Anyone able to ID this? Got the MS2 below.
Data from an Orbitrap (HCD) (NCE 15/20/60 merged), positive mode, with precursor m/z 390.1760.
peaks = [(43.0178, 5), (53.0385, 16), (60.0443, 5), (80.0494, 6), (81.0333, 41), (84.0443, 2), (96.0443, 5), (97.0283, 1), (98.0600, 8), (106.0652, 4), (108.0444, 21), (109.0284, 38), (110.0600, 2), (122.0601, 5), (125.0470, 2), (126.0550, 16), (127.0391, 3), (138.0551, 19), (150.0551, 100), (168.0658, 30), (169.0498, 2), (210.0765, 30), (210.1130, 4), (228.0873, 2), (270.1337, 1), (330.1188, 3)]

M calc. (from [M+H]+): 390.1760 - 1.0073 = 389.1687 Da
Elemental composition C17H27NO9 (+0.4 ppm, RDBE 5), picked from 42 formulas within 5 ppm.
Breaking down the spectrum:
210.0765 C10H12NO4+, loss of C7H16O5
168.0658 C8H10NO3+, loss of C9H18O6
109.0284 C6H5O2+, loss of C11H23NO7
108.0444 C6H6NO+, loss of C11H22O8
81.0333 C5H5O+, loss of C12H23NO8
Class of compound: Carbohydrates and carbohydrate conjugates
Structure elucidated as CC(=O)NC1C(OC(C)C)OC(COC(C)=O)C(OC(C)=O)C1OC(C)=O; its formula is C17H27NO9.
